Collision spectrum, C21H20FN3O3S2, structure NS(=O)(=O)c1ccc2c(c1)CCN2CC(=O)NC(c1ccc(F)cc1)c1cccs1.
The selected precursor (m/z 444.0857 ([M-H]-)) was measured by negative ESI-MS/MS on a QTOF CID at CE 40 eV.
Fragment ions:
78.974 30
82.996 26
120.026 49
180.013 50
197.039 69
209.040 100
211.055 65
317.078 61
CCS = 198.4
